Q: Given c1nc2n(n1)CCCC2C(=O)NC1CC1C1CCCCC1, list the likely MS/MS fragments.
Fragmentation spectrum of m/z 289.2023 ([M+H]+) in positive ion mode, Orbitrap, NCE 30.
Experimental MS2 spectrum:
ABUNDANT (30-100%): 179.093 [C8H11N4O+],81.070 [C6H9+],150.066 [C7H8N3O+],122.071 [C6H8N3+],167.093 [C7H11N4O+],289.203 [C16H25N4O+],123.117 [C9H15+] | LESS ABUNDANT (5-30%): 67.054 [C5H7+],271.192 [C16H23N4+],149.082 [C7H9N4+],207.124 [C10H15N4O+],140.143 [C9H18N+]
